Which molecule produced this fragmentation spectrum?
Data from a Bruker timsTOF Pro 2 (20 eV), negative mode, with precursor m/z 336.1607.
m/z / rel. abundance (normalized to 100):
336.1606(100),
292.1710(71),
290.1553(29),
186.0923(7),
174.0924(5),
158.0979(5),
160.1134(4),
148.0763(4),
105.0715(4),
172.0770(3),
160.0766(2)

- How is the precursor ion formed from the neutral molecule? [M-H]-
- Composition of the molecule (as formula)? C21H23NO3
- Canonical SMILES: Cc1ccc(C(=O)N2CCC(c3ccccc3C(=O)O)CC2)cc1C
